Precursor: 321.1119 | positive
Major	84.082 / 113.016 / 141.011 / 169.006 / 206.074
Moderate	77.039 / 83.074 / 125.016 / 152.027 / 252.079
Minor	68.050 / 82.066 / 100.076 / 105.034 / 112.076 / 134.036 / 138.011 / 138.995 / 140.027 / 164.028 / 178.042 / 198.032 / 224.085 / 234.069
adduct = [M+H]+
neutral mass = 320.1040
formula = C15H17ClN4O2
diagnostic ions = 125.016 = chlorobenzyl; 84.082 = tetrahydropyridinium (piperidine type); 77.039 = phenyl
rdbe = 9
smiles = O=C(O)C(c1cccc(Cl)c1)N1CCCC(n2cncn2)C1
instrument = Bruker timsTOF Pro 2
collision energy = 40 eV
ccs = 175.7
